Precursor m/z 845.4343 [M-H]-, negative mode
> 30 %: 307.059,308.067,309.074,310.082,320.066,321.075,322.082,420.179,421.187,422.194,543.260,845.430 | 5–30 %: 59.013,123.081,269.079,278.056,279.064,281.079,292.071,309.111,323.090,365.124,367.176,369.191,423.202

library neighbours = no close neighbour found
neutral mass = 846.4415
formula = C46H62N4O11
fragments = 59.013 C2H3O2-
diagnostic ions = 59.013 = acetate or sugar cross-ring ion
rdbe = 18
class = Phenylpropanoids and polyketides > Macrolactams
smiles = COC1C=COC2(C)Oc3c(C)c(O)c4c(c3C2=O)C2=NC3(CCN(CC(C)C)CC3)NC2=C(NC(=O)C(C)=CC=CC(C)C(O)C(C)C(O)C(C)C(OC(C)=O)C1C)C4=O
name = Rifabutin
instrument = Orbitrap ID-X, MSn scans merged into one pseudo-MS2
collision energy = NCE 20/40/45/60 merged
